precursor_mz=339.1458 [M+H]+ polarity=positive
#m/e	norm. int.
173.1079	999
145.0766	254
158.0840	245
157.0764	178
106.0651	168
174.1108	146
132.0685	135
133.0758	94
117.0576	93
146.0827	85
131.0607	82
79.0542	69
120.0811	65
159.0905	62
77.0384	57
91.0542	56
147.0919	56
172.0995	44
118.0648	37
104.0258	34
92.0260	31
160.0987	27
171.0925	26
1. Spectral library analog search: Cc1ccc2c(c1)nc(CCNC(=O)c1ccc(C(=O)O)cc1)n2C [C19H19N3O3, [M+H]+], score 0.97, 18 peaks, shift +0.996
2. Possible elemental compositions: C18H18N4O3 (+1.9 ppm), C14H22F3N2O2P (+4.2 ppm), C14H14N10O (+9.8 ppm); 54 CHNOPSFCl formulas within 10 ppm
3. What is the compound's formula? C18H18N4O3
4. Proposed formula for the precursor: C18H19N4O3+
5. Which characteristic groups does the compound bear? amide, nitro, benzene ring, imidazole
6. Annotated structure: Cc1ccc2c(c1)nc(CCNC(=O)c1ccc([N+](=O)[O-])cc1)n2C
7. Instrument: Bruker timsTOF Pro 2
8. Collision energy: 60 eV
9. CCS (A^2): 186.6
